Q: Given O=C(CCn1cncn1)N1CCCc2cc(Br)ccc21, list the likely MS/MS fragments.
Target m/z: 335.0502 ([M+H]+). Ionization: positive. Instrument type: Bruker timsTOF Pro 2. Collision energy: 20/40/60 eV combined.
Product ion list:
High (above 30% of base peak)	130.0659 [C9H8N+]	131.0733 [C9H9N+]	159.0685 [C8H7N4+]	209.9556 [C8H5BrNO+]	266.0182 [C12H13BrNO+]	335.0508 [C14H16BrN4O+]
Mid (5-30%)	103.0420	117.0579	141.0577 [C10H7N+]	144.0452	144.0816 [C10H10N+]	187.0995 [C10H11N4+]	224.0073 [C10H11BrN+]	237.9864 [C10H9BrNO+]
